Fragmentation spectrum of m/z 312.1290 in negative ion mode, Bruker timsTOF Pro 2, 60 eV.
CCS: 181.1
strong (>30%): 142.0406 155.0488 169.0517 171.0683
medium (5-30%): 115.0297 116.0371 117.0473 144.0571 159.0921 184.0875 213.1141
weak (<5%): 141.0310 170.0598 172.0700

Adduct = [M-H]-
Neutral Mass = 313.1361
Precursor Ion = C16H18N5S-
Formula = C16H19N5S
Name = 3-cyclopropyl-N-{[1-(propan-2-yl)-1H-1,3-benzodiazol-6-yl]methyl}-1,2,4-thiadiazol-5-amine
Smiles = CC(C)n1cnc2ccc(CNc3nc(C4CC4)ns3)cc21
